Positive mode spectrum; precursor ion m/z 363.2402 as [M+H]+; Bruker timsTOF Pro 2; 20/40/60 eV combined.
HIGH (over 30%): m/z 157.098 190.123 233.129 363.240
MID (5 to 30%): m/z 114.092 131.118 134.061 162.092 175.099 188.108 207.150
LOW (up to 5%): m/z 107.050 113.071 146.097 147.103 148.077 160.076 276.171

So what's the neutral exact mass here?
362.2318
Which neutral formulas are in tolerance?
C19H30N4O3 (+3.1 ppm), C12H27FN10O2 (+7.4 ppm), C16H31F5N2O (-7.5 ppm); 21 CHNOPSFCl formulas within 10 ppm
Which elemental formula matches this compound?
C19H30N4O3
Write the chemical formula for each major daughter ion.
233.129 C13H17N2O2+, 207.150 C12H19N2O+, 190.123 C12H16NO+, 188.108 C12H14NO+, 162.092 C10H12NO+, 157.098 C7H13N2O2+, 131.118 C6H15N2O+, 114.092 C6H12NO+
Groups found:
methoxy, tertiary amine, aniline nitrogen, urea, benzene ring, piperidine, morpholine
Assigned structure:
COc1cccc(N2CCCC(NC(=O)NCCN3CCOCC3)C2)c1
